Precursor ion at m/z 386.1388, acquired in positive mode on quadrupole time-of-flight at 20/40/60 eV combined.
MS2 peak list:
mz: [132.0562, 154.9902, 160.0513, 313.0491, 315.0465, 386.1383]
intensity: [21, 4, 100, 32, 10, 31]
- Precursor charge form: [M+H]+
- Annotated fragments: 313.0491 C15H10ClN4O2+; 160.0513 C8H6N3O+; 132.0562 C7H6N3+
- State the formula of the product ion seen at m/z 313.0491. C15H10ClN4O2+
- Which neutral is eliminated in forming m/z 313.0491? C4H11N
- Predicted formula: C19H20ClN5O2
- Structure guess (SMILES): CC(C)CNC(=O)c1ccc(NC(=O)c2cnc3c(cnn3C)c2)cc1Cl
